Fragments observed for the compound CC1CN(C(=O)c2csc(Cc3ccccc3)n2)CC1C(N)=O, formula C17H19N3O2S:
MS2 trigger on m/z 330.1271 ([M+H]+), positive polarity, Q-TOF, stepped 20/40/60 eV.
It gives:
# m/z|relative abundance %|annotation
202.0332|100|C11H8NOS+
330.1272|64|C17H20N3O2S+
134.0192|33|
313.1011|17|C17H17N2O2S+
91.0547|17|C7H7+
220.0437|16|C11H10NO2S+
174.0378|5|C10H8NS+
173.0299|3|C10H7NS+
147.0271|2|
123.0271|2|
CCS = 176.2
